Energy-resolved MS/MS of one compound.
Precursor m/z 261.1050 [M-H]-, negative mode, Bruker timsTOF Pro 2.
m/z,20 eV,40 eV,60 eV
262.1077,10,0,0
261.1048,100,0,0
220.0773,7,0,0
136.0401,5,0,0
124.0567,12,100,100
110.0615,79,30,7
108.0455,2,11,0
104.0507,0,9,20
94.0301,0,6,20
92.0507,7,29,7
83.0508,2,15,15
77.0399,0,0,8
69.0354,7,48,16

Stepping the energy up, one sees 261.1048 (C14H14FN2O2-) lose its lead to 124.0567 (C7H7FN-).
Q: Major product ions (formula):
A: 124.0567 C7H7FN-, 110.0615 C6H8NO-, 108.0455 C6H6NO-, 104.0507 C7H6N-, 94.0301 C5H4NO-, 92.0507 C6H6N-
Q: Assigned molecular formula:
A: C14H15FN2O2
Q: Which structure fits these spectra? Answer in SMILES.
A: Cc1ccc(NC(=O)Cc2c(C)noc2C)cc1F
